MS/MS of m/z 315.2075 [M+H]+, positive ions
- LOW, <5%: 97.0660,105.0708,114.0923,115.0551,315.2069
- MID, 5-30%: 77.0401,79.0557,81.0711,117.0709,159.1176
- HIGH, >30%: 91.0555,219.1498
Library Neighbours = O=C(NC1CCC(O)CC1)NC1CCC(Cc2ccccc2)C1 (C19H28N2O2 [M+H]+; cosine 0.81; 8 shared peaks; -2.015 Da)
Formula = C19H26N2O2
Fragments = 219.1498 C13H19N2O+; 159.1176 C12H15+; 117.0709 C9H9+; 91.0555 C7H7+; 81.0711 C6H9+; 79.0557 C6H7+; 77.0401 C6H5+
Groups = alcohol; urea; benzene ring
Smiles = O=C(NC1C=CC(CO)C1)NC(CC1CCC1)c1ccccc1
Instrument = Bruker timsTOF Pro 2
Collision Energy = 20/40/60 eV combined
Ccs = 180.6
